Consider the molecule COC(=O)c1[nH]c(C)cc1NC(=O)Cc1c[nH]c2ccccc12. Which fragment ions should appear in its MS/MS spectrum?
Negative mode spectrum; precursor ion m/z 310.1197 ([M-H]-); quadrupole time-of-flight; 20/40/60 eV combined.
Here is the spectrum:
mz	105.0457	116.0508	121.0404	128.0506	134.0484	149.0350	162.0433	232.0876	278.0939	310.1203
height	6	32	5	4	4	7	12	2	100	8
annotation	C6H5N2-	C8H6N-	C6H5N2O-	C9H6N-	C7H6N2O-	C7H5N2O2-	C8H6N2O2-	C15H10N3-	C16H12N3O2-	C17H16N3O3-
CCS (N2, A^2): 172.7
